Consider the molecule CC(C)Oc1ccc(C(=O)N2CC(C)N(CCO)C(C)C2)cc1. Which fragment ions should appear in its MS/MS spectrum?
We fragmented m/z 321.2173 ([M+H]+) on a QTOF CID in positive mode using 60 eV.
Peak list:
strong (>30%): 121.0289 93.0337
medium (5-30%): 65.0387
